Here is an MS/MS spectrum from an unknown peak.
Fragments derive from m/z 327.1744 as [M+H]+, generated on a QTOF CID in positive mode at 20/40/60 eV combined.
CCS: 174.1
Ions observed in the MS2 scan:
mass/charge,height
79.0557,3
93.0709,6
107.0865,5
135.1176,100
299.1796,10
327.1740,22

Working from [M+H]+: M = 327.1744 - 1.0073 = 326.1671 Da.
formula_candidates=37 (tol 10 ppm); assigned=C16H26N2O3S; error=+2.2 ppm; rdbe=5
Assign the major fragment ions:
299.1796 C15H27N2O2S+, loss of carbon monoxide (CO)
135.1176 C10H15+, loss of C6H12N2O3S
107.0865 C8H11+, loss of C8H16N2O3S
93.0709 C7H9+, loss of C9H18N2O3S
79.0557 C6H7+, loss of C10H20N2O3S
Solution: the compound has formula C16H26N2O3S and SMILES CS(=O)(=O)N1CCN(C(=O)C23CC4CC(CC(C4)C2)C3)CC1.
A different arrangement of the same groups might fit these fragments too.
